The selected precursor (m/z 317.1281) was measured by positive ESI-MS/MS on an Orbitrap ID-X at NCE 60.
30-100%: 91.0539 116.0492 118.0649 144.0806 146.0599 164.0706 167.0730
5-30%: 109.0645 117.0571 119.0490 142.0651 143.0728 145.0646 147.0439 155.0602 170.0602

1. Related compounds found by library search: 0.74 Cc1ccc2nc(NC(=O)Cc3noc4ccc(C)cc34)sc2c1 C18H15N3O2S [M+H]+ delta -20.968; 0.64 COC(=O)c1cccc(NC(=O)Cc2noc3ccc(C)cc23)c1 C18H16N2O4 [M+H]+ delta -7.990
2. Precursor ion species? [M+H]+
3. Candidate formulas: C20H16N2O2 (-1.1 ppm), C15H17ClN6 (+1.6 ppm), C9H21FN4O5S (-2.7 ppm), C14H21ClF4O (-2.8 ppm), C14H22Cl2N4 (-4.2 ppm); 27 CHNOPSFCl formulas within 5 ppm
4. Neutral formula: C20H16N2O2
5. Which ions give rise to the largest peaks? 170.0602 C11H8NO+, 167.0730 C12H9N+, 146.0599 C9H8NO+, 144.0806 C10H10N+, 143.0728 C10H9N+, 142.0651 C10H8N+, 118.0649 C8H8N+, 116.0492 C8H6N+
6. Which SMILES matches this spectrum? Cc1ccc2onc(CC(=O)Nc3ccc4ccccc4c3)c2c1
